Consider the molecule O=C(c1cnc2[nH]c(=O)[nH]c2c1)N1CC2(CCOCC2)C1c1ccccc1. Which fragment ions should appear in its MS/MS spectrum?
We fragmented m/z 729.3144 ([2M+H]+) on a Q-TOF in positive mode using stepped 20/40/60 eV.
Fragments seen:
Peak m/z	Int.
148.0514	3
162.0310	73
179.0575	8
187.1133	9
191.0573	56
365.1623	100
CCS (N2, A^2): 278.1
